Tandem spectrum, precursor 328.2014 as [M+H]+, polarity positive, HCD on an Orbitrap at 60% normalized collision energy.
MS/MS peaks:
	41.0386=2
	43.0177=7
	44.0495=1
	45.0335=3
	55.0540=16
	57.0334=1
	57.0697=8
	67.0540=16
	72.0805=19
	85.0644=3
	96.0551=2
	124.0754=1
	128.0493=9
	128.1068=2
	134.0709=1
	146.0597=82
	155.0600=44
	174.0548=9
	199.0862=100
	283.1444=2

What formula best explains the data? C19H25N3O2. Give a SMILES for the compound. C1(N(CCN(C)C)C(=O)c2ccc3ccccc3n2)CCOCC1.
